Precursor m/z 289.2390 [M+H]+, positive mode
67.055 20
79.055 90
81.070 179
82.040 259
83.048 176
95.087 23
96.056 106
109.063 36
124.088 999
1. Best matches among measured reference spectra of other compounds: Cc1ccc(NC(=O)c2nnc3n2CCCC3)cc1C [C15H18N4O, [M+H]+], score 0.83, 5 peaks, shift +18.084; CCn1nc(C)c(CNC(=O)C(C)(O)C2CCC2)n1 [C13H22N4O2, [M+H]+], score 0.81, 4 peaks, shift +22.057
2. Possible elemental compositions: C17H28N4 (+1.1 ppm), C14H29FN4O (-2.8 ppm), C16H33ClN2 (-5.2 ppm), C16H32O4 (+5.8 ppm)
3. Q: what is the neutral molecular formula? C17H28N4
4. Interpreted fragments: 124.088 C6H10N3+, 96.056 C4H6N3+, 83.048 C3H5N3+, 82.040 C3H4N3+, 81.070 C6H9+
5. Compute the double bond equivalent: 6
6. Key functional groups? secondary amine
7. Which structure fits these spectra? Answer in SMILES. CC1=CCCC(C)C1CNC(C)c1nnc2n1CCCC2
8. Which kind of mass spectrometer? Bruker timsTOF Pro 2
9. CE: 60 eV
10. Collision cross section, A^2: 176.6
